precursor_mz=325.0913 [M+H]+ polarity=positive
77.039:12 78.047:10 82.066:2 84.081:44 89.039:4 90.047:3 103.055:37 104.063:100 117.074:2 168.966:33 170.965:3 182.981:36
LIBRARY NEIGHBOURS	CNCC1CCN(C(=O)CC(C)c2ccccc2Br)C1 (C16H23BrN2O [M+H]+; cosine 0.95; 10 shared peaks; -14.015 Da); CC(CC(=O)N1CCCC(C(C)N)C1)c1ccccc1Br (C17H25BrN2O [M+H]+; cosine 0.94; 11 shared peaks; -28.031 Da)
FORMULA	C15H21BrN2O
SMILES	CC(CC(=O)N1CCCC1CN)c1ccccc1Br
NAME	1-[2-(aminomethyl)pyrrolidin-1-yl]-3-(2-bromophenyl)butan-1-one
INSTRUMENT	Bruker timsTOF Pro 2
COLLISION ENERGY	60 eV
CCS	161.5
